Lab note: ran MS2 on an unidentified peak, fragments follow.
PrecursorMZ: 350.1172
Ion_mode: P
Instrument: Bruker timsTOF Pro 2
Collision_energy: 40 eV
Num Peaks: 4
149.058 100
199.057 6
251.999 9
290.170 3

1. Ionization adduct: [M+H]+
2. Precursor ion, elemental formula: C16H20N3O4S+
3. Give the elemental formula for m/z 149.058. C9H9O2+
4. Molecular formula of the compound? C16H19N3O4S
5. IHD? 9
6. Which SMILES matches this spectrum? CCOc1ccc(C(=O)NCCS(=O)(=O)Nc2ccccn2)cc1
7. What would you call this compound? 4-ethoxy-N-{2-[(pyridin-2-yl)sulfamoyl]ethyl}benzamide
